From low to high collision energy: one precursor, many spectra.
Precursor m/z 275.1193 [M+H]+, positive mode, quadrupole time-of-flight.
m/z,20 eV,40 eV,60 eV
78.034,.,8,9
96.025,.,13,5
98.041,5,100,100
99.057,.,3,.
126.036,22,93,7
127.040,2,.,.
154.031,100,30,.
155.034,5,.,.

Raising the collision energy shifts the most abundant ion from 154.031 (C7H5FNO2+) to 98.041 (C5H5FN+).
Q: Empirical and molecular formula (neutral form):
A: C15H15FN2O2
Q: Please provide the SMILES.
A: CCc1ccc(NC(=O)Cn2cc(F)ccc2=O)cc1
